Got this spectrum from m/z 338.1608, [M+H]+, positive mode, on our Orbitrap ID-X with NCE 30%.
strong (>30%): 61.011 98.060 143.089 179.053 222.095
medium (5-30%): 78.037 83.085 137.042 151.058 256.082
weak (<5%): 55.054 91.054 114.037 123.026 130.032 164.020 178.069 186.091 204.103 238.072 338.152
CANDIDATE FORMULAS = C18H27NOS2 (+0.3 ppm), C10H23N7O4S (+0.9 ppm), C18H19N5O2 (-1.0 ppm), C15H28FNO2S2 (-3.0 ppm); 19 CHNOPSFCl formulas within 5 ppm
FORMULA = C18H27NOS2
PRECURSOR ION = C18H28NOS2+
SMILES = Cc1ccc(SCCC(=O)NCCSC2CCCCC2)cc1
